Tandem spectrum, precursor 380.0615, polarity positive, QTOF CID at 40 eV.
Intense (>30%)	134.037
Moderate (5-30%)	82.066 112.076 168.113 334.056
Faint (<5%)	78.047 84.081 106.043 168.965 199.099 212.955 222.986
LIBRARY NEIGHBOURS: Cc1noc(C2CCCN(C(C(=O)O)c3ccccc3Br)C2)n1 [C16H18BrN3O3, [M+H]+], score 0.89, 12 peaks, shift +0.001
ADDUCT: [M+H]+
NEUTRAL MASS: 379.0532
FORMULA: C16H18BrN3O3
SMILES: Cc1noc(C2CCN(C(C(=O)O)c3ccccc3Br)CC2)n1
